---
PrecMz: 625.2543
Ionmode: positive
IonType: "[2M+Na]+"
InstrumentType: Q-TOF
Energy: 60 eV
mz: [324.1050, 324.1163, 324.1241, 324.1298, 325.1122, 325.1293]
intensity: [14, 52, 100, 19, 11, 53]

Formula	C17H19NO4
